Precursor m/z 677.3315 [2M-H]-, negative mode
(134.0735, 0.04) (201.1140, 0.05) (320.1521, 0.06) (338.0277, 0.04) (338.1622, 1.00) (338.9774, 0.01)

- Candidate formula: C18H21N5O2
- What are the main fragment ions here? 338.1622 C18H20N5O2-, 320.1521 C18H18N5O-, 134.0735 C7H8N3-
- Structure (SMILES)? c1c(C(=O)NCC2CC(c3nnc[nH]3)CC2O)c2ccccc2n1C
- Which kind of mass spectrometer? Bruker timsTOF Pro 2
- CE: stepped 20/40/60 eV
- CCS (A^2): 241.6
